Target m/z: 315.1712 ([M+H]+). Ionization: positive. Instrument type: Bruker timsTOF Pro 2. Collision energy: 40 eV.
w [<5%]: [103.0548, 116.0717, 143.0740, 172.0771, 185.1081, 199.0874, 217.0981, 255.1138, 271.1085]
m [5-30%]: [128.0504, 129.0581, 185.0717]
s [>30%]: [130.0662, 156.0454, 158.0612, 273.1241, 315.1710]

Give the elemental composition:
C18H22N2O3
Precursor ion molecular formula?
C18H23N2O3+
What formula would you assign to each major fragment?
273.1241 C15H17N2O3+; 199.0874 C12H11N2O+; 185.0717 C11H9N2O+; 158.0612 C10H8NO+; 156.0454 C10H6NO+; 130.0662 C9H8N+; 129.0581 C9H7N+; 128.0504 C9H6N+
Top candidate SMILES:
CC(C)OCC1CN(C(=O)c2ccc3ncccc3c2)CCO1
